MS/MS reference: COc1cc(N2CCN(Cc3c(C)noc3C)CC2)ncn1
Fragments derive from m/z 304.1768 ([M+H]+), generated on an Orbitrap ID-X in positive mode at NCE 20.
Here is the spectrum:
| Mass | Abund | Annotation |
| ----- | ----- | ----- |
| 68.0492 | 101 | C4H6N+ |
| 110.0598 | 1000 | C6H8NO+ |
| 152.0815 | 24 | C7H10N3O+ |
| 193.1083 | 66 | C9H13N4O+ |
| 195.1239 | 747 | C9H15N4O+ |
| 304.1767 | 506 | C15H22N5O2+ |
